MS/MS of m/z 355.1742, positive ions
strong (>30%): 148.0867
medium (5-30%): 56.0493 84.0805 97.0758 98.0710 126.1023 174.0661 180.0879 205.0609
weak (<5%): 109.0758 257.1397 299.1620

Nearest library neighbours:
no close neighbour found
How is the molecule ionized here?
[M+H]+
Determine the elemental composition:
C15H18N10O
Formula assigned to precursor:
C15H19N10O+
What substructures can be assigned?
urea; benzene ring
Annotation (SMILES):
Cc1nnnn1-c1cccc(NC(=O)NC2CCc3nnnn3CC2)c1
MS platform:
Orbitrap ID-X
CE:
NCE 20%
